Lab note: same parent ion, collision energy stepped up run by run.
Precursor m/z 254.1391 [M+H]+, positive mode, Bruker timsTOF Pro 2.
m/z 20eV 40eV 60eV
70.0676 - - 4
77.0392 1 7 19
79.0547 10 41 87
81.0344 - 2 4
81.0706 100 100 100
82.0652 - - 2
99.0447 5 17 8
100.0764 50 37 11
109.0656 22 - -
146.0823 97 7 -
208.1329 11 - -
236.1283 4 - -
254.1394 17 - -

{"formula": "C13H19NO4", "smiles": "O=C(O)C1(NC(=O)C2CC=CCC2)CCOCC1", "name": "4-(cyclohex-3-ene-1-amido)oxane-4-carboxylic acid"}
